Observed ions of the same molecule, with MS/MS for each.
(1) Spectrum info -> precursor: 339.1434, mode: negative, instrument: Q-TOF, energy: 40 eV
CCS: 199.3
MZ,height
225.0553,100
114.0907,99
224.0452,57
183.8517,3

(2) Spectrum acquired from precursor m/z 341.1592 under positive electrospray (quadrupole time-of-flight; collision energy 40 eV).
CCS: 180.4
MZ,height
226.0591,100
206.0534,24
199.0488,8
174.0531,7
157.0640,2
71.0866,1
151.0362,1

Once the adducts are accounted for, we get 340.1507 from 339.1434 as [M-H]-, 340.1519 from 341.1592 as [M+H]+.
{"formula": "C16H19F3N4O", "fragments": "from the [M-H]- precursor, 224.0452 C10H5F3N3-; 114.0907 C6H12NO-", "smiles": "CC(C)C(C)C(=O)NC(c1cccc(C(F)(F)F)c1)c1nnc[nH]1", "name": "2,3-dimethyl-N-[(4H-1,2,4-triazol-3-yl)[3-(trifluoromethyl)phenyl]methyl]butanamide"}
